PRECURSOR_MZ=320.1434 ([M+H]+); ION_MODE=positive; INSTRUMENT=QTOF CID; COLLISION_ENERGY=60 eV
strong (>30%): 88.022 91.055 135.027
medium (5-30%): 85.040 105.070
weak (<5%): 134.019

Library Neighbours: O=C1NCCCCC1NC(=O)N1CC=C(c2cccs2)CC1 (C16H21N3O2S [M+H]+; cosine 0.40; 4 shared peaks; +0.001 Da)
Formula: C16H21N3O2S
Groups: amide, imide, tertiary amine, urea, thioether, benzene ring
Smiles: C=CCNC(=O)NC(=O)CN1CCSCC1c1ccccc1
Name: 1-[2-(3-phenylthiomorpholin-4-yl)acetyl]-3-(prop-2-en-1-yl)urea
